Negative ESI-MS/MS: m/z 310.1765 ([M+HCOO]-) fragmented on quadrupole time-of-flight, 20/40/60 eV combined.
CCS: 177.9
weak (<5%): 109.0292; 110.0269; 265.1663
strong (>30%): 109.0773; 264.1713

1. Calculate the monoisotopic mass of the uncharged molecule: 265.1790
2. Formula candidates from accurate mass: C14H23N3O2 (-2.8 ppm), C7H23N9S (-5.3 ppm), C11H24FN3O3 (-7.1 ppm), C10H19N9 (+7.4 ppm), C13H28ClNO2 (-9.7 ppm); 9 CHNOPSFCl formulas within 10 ppm
3. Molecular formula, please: C14H23N3O2
4. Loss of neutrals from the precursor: CH2O2 (formic acid from the adduct) to 264.1713
5. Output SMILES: CC(C)c1nccn1CCC(=O)NC1CCCOC1
